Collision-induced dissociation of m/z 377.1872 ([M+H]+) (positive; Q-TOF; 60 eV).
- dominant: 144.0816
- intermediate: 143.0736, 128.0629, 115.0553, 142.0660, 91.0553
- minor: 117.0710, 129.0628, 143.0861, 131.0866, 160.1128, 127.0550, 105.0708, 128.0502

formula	C23H24N2O3
smiles	Cc1ccc2c(CC(=O)N3CCC(C(=O)O)(c4ccccc4)CC3)c[nH]c2c1
